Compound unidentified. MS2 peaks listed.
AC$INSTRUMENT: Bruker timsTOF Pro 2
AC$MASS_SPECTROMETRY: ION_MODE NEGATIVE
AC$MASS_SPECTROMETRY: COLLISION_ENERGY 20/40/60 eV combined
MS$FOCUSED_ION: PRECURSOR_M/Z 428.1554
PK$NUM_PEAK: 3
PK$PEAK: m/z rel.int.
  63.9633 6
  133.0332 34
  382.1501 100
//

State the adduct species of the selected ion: [M+HCOO]-
Based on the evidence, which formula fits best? C19H26FNO4S
What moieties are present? amide, benzene ring, aryl fluoride
Annotation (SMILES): C1CCC(S(=O)(=O)CCC(=O)NC2(c3cccc(F)c3)CCOCC2)C1
Putative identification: 3-(cyclopentanesulfonyl)-N-[4-(3-fluorophenyl)oxan-4-yl]propanamide
